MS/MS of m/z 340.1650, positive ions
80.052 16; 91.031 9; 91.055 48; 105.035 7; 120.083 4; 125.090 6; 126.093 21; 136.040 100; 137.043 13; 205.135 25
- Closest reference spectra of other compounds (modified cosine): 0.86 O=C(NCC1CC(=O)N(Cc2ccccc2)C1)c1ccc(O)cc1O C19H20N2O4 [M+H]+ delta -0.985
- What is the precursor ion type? [M+H]+
- Assigned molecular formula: C19H21N3O3
- Annotate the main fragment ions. 205.135 C12H17N2O+; 136.040 C7H6NO2+; 105.035 C7H5O+; 91.055 C7H7+; 91.031 C5H3N2+
- Predicted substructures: amide; lactam; benzene ring; pyridine
- Structure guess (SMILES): Cc1ccnc(O)c1C(=O)NC1CCCN(Cc2ccccc2)C1=O
- Which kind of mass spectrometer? Bruker timsTOF Pro 2
- CE: 40 eV
- CCS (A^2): 263.7
